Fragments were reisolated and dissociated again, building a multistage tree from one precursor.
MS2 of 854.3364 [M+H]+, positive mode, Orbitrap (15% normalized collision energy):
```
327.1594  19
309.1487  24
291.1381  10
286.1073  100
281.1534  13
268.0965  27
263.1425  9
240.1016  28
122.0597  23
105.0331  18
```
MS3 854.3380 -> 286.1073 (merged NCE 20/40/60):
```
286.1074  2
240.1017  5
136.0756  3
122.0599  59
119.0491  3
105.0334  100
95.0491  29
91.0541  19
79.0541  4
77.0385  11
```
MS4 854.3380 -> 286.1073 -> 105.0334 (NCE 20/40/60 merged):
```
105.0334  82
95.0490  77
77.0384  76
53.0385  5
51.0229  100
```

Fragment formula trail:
C47H52NO14+ -(C31H36O10)-> C16H16NO4+ -(C9H11NO3)-> C7H5O+
Top-ranked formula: C47H51NO14
So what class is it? Prenol lipids / Diterpenoids
In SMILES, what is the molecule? CC(=O)OC1C(=O)C2(C)C(O)CC3OCC3(OC(C)=O)C2C(OC(=O)c2ccccc2)C2(O)CC(OC(=O)C(O)C(NC(=O)c3ccccc3)c3ccccc3)C(C)=C1C2(C)C
Family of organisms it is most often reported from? Taxaceae
